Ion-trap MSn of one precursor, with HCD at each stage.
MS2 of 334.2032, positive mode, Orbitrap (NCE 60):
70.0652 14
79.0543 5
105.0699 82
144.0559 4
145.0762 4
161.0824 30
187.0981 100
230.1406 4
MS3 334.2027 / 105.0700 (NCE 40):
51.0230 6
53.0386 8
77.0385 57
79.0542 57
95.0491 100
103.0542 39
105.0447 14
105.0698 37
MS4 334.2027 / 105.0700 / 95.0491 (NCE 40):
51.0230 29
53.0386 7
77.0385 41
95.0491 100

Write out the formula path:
C20H24N5+, minus C12H15N5 gives C8H9+
Q: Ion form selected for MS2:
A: [M+H]+
Q: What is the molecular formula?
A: C20H23N5
Q: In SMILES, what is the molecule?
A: CC(Nc1nc(N2CCNCC2)nc2ccccc12)c1ccccc1
